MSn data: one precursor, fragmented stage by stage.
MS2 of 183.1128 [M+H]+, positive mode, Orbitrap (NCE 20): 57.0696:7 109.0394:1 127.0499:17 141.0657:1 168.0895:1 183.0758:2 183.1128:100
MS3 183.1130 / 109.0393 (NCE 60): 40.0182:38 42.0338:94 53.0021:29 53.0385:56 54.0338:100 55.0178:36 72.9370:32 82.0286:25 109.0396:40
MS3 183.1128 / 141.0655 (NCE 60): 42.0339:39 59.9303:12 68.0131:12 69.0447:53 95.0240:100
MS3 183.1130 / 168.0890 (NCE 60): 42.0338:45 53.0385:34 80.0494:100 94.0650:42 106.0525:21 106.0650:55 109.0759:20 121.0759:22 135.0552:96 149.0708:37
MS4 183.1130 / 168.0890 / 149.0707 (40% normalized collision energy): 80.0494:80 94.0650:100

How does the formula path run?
C9H15N2O2+, minus C4H10O gives C5H5N2O+
C9H15N2O2+, minus C3H6 gives C6H9N2O2+
C9H15N2O2+, minus CH3 gives C8H12N2O2+, minus H3O gives C8H9N2O+
Molecular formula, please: C9H14N2O2
Structure, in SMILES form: Cn1cc(C(=O)O)c(C(C)(C)C)n1
